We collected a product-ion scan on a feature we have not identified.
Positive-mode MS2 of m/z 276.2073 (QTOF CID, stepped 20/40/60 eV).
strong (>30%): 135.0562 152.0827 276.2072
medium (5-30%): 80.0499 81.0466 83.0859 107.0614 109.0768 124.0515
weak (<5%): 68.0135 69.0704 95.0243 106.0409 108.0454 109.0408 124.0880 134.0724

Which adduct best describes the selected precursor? [M+H]+. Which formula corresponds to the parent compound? C16H25N3O. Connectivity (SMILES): c1[nH]nc(C2CC2)c1C(=O)NC1CCCC1CCCC. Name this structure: N-(2-butylcyclopentyl)-3-cyclopropyl-1H-pyrazole-4-carboxamide.
